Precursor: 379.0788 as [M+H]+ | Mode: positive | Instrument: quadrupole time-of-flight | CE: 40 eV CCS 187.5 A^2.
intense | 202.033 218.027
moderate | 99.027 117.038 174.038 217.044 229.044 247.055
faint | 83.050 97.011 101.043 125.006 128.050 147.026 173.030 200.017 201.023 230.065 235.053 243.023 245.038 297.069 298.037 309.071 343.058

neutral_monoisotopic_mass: 378.0708
Provide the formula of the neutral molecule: C17H18N2O4S2
Major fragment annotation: 229.044 C12H9N2OS+; 218.027 C11H8NO2S+; 217.044 C11H9N2OS+; 202.033 C11H8NOS+; 174.038 C10H8NS+
What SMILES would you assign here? O=C(O)c1csc(-c2cccc(CNC(=O)C3(O)CCSCC3)c2)n1
